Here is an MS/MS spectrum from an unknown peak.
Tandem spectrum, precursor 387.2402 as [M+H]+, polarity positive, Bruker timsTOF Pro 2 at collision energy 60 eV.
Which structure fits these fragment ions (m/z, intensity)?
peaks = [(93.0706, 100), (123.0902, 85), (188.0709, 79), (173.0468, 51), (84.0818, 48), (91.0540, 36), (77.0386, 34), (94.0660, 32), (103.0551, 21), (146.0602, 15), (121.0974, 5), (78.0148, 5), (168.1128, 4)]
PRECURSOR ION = C21H31N4O3+
FRAGMENTS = 188.0709 C11H10NO2+, 173.0468 C8H5N4O+, 123.0902 C7H11N2+, 94.0660 C6H8N+, 93.0706 C7H9+, 91.0540 C7H7+, 84.0818 C5H10N+, 77.0386 C6H5+
FORMULA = C21H30N4O3
SMILES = c1c(CNC(=O)N2CCC(c3nc(C)no3)CC2)cccc1COC(C)(C)C
